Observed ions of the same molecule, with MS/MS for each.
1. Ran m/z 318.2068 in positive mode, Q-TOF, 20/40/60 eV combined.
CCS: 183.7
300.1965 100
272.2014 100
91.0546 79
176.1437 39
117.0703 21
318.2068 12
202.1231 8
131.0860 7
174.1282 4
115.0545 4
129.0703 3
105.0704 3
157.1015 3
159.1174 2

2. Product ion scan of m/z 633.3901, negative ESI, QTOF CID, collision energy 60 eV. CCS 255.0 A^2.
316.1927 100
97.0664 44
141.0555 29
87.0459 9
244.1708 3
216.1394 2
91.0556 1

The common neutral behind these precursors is 317.1995 from 318.2068 as [M+H]+; 317.1987 from 633.3901 as [2M-H]-.
{"formula": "C19H27NO3", "fragments": "from the [M+H]+ precursor, 300.1965 C19H26NO2+, 272.2014 C18H26NO+, 176.1437 C12H18N+, 117.0703 C9H9+, 91.0546 C7H7+", "smiles": "CC(C)(CCC(=O)O)C(=O)N1CCC(Cc2ccccc2)CC1"}
